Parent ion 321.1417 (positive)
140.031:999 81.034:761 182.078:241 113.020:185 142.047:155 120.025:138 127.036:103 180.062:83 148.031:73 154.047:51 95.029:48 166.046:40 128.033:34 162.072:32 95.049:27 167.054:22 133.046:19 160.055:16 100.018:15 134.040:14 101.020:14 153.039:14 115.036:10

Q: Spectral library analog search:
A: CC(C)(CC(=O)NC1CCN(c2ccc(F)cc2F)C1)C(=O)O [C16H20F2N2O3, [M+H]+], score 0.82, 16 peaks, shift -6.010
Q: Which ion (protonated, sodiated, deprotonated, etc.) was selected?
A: [M+H]+
Q: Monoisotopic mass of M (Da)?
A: 320.1336
Q: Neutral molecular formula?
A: C17H18F2N2O2
Q: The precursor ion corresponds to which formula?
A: C17H19F2N2O2+
Q: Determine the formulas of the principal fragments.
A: 182.078 C10H10F2N+; 180.062 C10H8F2N+; 142.047 C7H6F2N+; 140.031 C7H4F2N+; 127.036 C7H5F2+; 120.025 C7H3FN+; 113.020 C6H3F2+; 81.034 C5H5O+
Q: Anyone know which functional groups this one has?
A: amide, aniline nitrogen, benzene ring, pyrrolidine, furan, aryl fluoride
Q: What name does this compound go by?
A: N-[1-(2,4-difluorophenyl)pyrrolidin-3-yl]-3-(furan-2-yl)propanamide
Q: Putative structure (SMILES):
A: O=C(CCc1ccco1)NC1CCN(c2ccc(F)cc2F)C1
Q: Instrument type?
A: Bruker timsTOF Pro 2
Q: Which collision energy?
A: 60 eV
Q: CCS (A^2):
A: 169.1
